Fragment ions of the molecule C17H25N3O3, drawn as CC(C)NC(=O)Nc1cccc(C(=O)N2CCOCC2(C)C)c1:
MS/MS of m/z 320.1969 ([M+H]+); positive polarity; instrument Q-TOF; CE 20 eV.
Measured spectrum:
strong (>30%): 205.098 248.140 320.197
medium (5-30%): 189.066 249.138
weak (<5%): 98.097 146.024 174.092 235.145 261.123
CCS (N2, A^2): 182.3
